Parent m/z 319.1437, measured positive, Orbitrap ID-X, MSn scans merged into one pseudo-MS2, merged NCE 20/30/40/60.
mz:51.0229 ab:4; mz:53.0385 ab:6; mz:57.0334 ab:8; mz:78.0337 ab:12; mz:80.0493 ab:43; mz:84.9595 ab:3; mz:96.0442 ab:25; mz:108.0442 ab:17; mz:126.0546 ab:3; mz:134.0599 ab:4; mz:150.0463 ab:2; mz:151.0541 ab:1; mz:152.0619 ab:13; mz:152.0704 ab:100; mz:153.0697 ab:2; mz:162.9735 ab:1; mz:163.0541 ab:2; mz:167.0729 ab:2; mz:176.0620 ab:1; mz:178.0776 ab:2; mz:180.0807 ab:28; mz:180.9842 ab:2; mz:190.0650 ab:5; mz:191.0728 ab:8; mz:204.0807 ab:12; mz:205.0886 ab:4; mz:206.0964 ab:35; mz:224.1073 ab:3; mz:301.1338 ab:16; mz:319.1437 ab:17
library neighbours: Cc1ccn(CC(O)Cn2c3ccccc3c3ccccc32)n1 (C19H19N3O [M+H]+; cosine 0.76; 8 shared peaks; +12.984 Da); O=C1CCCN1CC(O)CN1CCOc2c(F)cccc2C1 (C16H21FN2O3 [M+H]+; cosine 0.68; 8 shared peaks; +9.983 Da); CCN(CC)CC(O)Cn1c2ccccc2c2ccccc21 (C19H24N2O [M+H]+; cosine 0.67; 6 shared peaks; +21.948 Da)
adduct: [M+H]+
formula: C20H18N2O2
precursor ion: C20H19N2O2+
smiles: OC(COc1ccccn1)Cn1c2ccccc2c2ccccc21
